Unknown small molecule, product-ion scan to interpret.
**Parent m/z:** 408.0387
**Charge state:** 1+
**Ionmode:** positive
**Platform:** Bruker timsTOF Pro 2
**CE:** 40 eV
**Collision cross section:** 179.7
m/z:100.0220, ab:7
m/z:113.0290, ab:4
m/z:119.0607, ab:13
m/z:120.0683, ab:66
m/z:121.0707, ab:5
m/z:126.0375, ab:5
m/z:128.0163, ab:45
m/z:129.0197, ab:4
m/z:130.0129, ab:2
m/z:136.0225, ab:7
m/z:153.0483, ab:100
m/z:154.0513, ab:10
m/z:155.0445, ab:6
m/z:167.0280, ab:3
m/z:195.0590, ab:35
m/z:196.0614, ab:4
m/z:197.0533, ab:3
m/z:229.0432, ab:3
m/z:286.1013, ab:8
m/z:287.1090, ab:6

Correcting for [M+H]+, the parent compound comes out at 408.0387 - 1.0073 = 407.0314 Da.
The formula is C17H18BrN3O2S (+2.7 ppm, RDBE 10).
So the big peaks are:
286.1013 C15H16N3OS+, loss of C2H3BrO
229.0432 C12H9N2OS+, loss of C5H10BrNO
195.0590 C9H11N2OS+, loss of C8H8BrNO
153.0483 C7H9N2S+, loss of C10H10BrNO2
136.0225 C7H6NS+, loss of C10H13BrN2O2
100.0220 C4H6NS+, loss of C13H13BrN2O2
These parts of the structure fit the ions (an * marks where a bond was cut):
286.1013 *c1ccc2c(c1)N(Cc1csc(N(*)C3CC3)n1)CCO2
229.0432 *c1ccc2c(c1)N(Cc1csc(*)n1)CCO2
195.0590 *Cc1csc(N(C(C)=O)C2CC2)n1
153.0483 *Cc1csc(N(*)C2CC2)n1
Structure: CC(=O)N(c1nc(CN2CCOc3ccc(Br)cc32)cs1)C1CC1 (C17H18BrN3O2S).
